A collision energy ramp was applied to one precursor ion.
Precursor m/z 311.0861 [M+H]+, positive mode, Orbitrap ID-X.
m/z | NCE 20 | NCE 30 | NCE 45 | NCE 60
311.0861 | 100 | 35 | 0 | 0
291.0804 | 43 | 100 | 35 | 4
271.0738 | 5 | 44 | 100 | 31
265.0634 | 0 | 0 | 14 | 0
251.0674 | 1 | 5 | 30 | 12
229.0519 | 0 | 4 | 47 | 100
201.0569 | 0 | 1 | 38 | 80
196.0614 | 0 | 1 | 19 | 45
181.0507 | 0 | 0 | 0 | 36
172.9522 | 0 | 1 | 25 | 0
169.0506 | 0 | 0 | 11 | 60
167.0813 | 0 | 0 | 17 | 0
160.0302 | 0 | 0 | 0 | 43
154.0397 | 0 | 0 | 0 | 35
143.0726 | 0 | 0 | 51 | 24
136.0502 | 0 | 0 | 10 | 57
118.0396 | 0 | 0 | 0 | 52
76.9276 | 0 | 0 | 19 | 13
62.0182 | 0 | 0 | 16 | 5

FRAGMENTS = 291.0804 C12H9F2N6O+; 271.0738 C12H8FN6O+; 251.0674 C12H7N6O+; 118.0396 C6H4N3+
FORMULA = C12H9F3N6O
SMILES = Cn1cc(NC(=O)c2ccc3nncn3c2)c(C(F)(F)F)n1
